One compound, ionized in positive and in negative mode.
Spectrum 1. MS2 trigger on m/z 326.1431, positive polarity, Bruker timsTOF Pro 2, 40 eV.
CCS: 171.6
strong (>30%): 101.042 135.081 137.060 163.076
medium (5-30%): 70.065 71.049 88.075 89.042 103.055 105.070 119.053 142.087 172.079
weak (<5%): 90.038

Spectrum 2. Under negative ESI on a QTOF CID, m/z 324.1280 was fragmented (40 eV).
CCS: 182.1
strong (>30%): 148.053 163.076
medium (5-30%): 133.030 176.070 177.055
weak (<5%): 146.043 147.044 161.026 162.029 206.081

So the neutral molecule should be 325.1358 from 326.1431 as [M+H]+; 325.1353 from 324.1280 as [M-H]-.
Formula: C16H23NO4S
Fragments: from the [M+H]+ precursor, 163.076 C10H11O2+; 142.087 C7H12NO2+; 137.060 C8H9O2+; 135.081 C9H11O+; 101.042 C5H9S+
Smiles: COc1ccc2c(c1)OCC(C(=O)NC(CCO)CSC)C2
